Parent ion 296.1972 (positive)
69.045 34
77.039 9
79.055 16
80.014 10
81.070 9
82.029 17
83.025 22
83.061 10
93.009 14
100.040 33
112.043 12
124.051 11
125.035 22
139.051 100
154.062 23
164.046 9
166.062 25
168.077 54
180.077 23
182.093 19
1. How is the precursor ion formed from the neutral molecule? [M+H]+
2. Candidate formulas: C15H25N3O3 (+1.1 ppm), C9H26N7O2P (+4.6 ppm), C14H30ClNO3 (-5.1 ppm), C8H22FN9O2 (+6.3 ppm); 13 CHNOPSFCl formulas within 10 ppm
3. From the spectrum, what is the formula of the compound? C15H25N3O3
4. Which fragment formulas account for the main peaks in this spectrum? 182.093 C8H12N3O2+; 180.077 C8H10N3O2+; 168.077 C7H10N3O2+; 166.062 C7H8N3O2+; 154.062 C6H8N3O2+; 139.051 C6H7N2O2+; 125.035 C5H5N2O2+; 79.055 C6H7+
5. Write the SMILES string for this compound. COCCC1CCCCN(c2nc(OC)cc(OC)n2)C1
6. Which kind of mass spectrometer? Bruker timsTOF Pro 2
7. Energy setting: 60 eV
8. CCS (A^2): 165.7
